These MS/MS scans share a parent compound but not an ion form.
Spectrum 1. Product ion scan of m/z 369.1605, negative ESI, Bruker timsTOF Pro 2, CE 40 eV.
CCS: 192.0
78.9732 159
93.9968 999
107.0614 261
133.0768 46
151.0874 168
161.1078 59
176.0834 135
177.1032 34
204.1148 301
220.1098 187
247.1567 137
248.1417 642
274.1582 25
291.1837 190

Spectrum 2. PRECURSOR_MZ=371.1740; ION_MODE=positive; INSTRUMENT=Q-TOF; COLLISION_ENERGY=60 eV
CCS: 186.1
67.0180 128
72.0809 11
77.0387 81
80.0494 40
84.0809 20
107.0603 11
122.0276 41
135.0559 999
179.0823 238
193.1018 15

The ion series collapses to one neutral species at 370.1678 from 369.1605 as [M-H]-, 370.1667 from 371.1740 as [M+H]+.
formula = C16H26N4O4S
fragments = from the [M-H]- precursor, 291.1837 C15H23N4O2-; 248.1417 C13H18N3O2-; 204.1148 C11H14N3O-; 107.0614 C6H7N2-; 93.9968 CH4NO2S-
smiles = CC1Cc2c(C(=O)N3CCN(S(C)(=O)=O)C(C)(C)C3)n[nH]c2C(C)O1
